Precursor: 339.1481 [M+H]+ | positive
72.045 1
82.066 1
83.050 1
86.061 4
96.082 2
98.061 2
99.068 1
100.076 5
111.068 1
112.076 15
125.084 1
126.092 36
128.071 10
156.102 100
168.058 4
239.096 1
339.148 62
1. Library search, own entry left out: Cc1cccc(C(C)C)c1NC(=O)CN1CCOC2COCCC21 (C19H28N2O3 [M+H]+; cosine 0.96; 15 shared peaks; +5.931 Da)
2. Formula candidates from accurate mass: C17H23ClN2O3 (+3.3 ppm), C16H23N2O4P (+3.8 ppm), C11H21F2N6O2P (-6.9 ppm), C15H22F4N2S (-9.3 ppm), C17H20F2N2O3 (-10.0 ppm); 54 CHNOPSFCl formulas within 10 ppm
3. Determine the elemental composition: C17H23ClN2O3
4. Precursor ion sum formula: C17H24ClN2O3+
5. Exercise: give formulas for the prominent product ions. 156.102 C8H14NO2+; 128.071 C6H10NO2+; 126.092 C7H12NO+; 112.076 C6H10NO+; 100.076 C5H10NO+
6. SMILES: Cc1cc(C)c(NC(=O)CN2CCOC3COCCC32)c(Cl)c1
7. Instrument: Bruker timsTOF Pro 2
8. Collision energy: stepped 20/40/60 eV
9. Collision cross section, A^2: 180.3
